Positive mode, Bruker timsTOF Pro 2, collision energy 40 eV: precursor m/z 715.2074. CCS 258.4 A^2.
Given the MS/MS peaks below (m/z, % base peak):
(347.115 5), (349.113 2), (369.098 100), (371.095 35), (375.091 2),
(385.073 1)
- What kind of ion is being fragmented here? [2M+Na]+
- Best-fit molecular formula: C18H19ClN2O3
- Precursor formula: C36H38Cl2N4NaO6+
